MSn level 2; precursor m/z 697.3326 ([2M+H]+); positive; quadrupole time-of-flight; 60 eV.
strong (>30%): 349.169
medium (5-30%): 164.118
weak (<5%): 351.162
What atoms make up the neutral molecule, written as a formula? C17H24N4O2S. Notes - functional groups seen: sulfone, secondary amine, benzene ring. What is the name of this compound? N-[(4-methanesulfonylphenyl)methyl]-2-(propan-2-yl)-5H,6H,7H,8H-[1,2,4]triazolo[1,5-a]pyridin-6-amine. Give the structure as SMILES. C(NC1CCc2nc(C(C)C)nn2C1)c1ccc(S(C)(=O)=O)cc1.
